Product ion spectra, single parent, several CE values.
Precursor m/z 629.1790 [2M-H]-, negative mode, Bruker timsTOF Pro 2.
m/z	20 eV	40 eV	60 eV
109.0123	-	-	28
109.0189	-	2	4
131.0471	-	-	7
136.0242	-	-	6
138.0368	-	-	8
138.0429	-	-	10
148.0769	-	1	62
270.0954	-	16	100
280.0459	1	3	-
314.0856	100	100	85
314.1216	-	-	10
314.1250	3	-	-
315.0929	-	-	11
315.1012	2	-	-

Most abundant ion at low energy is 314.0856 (C17H16NO3S-); at high energy it is 270.0954 (C16H16NOS-).
Q: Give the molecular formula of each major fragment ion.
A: 314.0856 C17H16NO3S-, 270.0954 C16H16NOS-, 148.0769 C9H10NO-, 109.0123 C6H5S-
Q: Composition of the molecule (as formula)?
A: C17H17NO3S
Q: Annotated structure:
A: O=C(O)c1ccc(CCC(=O)N2CCc3sccc3C2)cc1
